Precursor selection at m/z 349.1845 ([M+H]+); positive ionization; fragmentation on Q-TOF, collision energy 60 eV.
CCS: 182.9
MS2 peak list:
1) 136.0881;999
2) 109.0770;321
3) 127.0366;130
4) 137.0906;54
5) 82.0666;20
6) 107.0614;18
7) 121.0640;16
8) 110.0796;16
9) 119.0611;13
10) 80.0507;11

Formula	C18H22F2N4O
Smiles	Fc1ccc(CN(CCC)C(=O)C2NCCc3c2cnn3C)c(F)c1
